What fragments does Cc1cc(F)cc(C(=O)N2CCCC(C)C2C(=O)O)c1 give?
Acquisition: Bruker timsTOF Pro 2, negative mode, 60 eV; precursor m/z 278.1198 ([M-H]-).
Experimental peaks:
(89.039) 100
(92.051) 5
(104.051) 3
(109.045) 28
(122.060) 3
(124.076) 3
(158.061) 3
(176.051) 8
(198.093) 7
CCS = 165.3
